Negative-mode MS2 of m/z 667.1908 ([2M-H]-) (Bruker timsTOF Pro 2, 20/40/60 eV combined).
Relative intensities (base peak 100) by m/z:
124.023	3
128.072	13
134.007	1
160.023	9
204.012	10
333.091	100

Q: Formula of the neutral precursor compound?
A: C16H18N2O4S
Q: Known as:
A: 3-methyl-1-[2-(3-oxo-3,4-dihydro-2H-1,4-benzothiazin-2-yl)acetyl]pyrrolidine-3-carboxylic acid
Q: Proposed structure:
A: CC1(C(=O)O)CCN(C(=O)CC2Sc3ccccc3NC2=O)C1
